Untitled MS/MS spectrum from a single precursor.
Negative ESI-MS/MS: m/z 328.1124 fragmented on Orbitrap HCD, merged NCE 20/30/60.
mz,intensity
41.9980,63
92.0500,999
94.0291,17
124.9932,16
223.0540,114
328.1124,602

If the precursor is [M-H]-, then M = 328.1124 + 1.0073 = 329.1197 Da.
Entry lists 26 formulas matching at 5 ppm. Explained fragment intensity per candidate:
C17H19N3O2S -0.4 ppm, 97%
C8H21FN7O2PS -0.7 ppm, 100%
C10H16FN9OS +4.3 ppm, 100%
Coverage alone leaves C17H19N3O2S and C10H16FN9OS tied. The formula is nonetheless C17H19N3O2S (-0.4 ppm, RDBE 10).
Fragment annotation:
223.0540 C10H11N2O2S-, loss of C7H7N
92.0500 C6H6N-, loss of C11H12N2O2S
41.9980 CNO-, loss of C16H18N2OS; cyanate
Substructure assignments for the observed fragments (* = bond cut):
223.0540 *NC(=O)c1ccc(OC2CCSC2)nc1
92.0500 *Cc1ccncc1
Best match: N-(2-(pyridin-4-yl)ethyl)-6-((tetrahydrothiophen-3-yl)oxy)nicotinamide (C17H19N3O2S), SMILES O=C(NCCc1ccncc1)c1ccc(OC2CCSC2)nc1
